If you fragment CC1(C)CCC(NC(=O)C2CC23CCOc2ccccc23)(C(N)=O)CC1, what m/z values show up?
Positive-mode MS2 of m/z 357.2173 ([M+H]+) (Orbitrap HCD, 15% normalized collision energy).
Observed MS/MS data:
- 30-100%: 312.196 [C20H26NO2+], 340.191 [C21H26NO3+]
- 5-30%: 126.128 [C8H16N+], 187.076 [C12H11O2+]
